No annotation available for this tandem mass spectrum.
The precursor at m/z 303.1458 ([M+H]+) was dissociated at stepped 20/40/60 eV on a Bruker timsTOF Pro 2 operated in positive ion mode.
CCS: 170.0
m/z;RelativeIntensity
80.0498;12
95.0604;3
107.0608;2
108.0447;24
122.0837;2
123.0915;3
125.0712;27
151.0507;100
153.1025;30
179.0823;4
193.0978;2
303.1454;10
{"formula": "C15H18N4O3", "smiles": "C1(C(=O)Nc2nc(C)ccc2O)CCOC1c1ccnn1C"}
